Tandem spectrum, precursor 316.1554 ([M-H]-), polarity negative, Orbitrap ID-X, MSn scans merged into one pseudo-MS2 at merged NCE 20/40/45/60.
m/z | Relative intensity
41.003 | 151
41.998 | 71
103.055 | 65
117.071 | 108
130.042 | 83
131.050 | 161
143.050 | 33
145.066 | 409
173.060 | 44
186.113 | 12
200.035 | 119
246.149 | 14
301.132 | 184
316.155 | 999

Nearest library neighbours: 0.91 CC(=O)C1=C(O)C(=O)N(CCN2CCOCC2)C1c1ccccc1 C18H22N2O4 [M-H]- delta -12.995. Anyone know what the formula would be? C18H23NO4. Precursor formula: C18H22NO4-. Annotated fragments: 301.132 C17H19NO4-, 145.066 C10H9O-, 131.050 C9H7O-. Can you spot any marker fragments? 41.998 = cyanate. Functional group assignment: lactam, ketone, benzene ring. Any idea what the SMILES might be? C1(c2ccccc2)C(C(C)=O)=C(O)C(=O)N1CCCOC(C)C.
